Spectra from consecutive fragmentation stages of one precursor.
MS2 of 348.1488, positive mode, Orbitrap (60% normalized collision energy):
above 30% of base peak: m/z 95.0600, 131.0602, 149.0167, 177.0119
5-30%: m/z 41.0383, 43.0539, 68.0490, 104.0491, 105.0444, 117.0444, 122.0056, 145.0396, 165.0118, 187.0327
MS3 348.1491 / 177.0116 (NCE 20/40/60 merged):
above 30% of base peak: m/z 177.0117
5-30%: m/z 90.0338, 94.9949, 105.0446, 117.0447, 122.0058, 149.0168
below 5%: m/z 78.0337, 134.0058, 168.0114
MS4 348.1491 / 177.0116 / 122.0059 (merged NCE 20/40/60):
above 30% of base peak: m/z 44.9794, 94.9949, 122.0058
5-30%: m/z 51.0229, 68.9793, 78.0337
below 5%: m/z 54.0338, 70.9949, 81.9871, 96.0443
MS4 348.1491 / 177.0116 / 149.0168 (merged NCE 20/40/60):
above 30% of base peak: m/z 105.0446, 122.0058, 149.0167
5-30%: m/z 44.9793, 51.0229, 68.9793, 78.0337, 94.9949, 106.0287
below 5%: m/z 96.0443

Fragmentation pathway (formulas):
C16H22N5O2S+, minus C8H17N3O gives C8H5N2OS+, minus C2HNO gives C6H4NS+
C16H22N5O2S+, minus C8H17N3O gives C8H5N2OS+, minus CO gives C7H5N2S+
1. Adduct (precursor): [M+H]+
2. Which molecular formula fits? C16H21N5O2S
3. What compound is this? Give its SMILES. CCCCNc1cc(C#N)ccc1S(=O)(=O)NCCc1cn[nH]c1
